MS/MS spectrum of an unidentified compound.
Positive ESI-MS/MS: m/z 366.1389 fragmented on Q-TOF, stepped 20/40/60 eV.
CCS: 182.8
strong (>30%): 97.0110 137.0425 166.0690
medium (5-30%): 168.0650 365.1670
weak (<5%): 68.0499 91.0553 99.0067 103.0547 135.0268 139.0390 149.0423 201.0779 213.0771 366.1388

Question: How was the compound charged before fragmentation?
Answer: [M+H]+
Question: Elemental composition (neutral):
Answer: C19H19N5OS
Question: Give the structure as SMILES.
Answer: Cn1c(=O)c2ccccc2n2c(CN3CCCC3c3ccsc3)nnc12
